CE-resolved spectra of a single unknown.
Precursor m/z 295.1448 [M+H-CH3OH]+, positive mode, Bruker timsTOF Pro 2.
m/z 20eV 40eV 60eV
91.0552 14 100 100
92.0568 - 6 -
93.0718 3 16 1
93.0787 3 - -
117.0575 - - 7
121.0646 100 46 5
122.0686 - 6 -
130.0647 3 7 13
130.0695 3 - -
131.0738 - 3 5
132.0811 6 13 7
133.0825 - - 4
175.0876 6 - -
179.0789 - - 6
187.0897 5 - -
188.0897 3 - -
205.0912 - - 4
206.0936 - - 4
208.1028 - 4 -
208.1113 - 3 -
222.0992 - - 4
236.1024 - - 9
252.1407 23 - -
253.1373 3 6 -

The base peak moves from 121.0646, C8H9O+, at the lowest energy to 91.0552, C7H7+, at the highest.
Fragments: 132.0811 C9H10N+, 130.0647 C9H8N+, 121.0646 C8H9O+, 93.0718 C7H9+, 91.0552 C7H7+
Formula: C19H22N2O3
Smiles: C(Oc1cc(C)ccc1CNC(=O)c1ccn(C)c(=O)c1)C1CC1
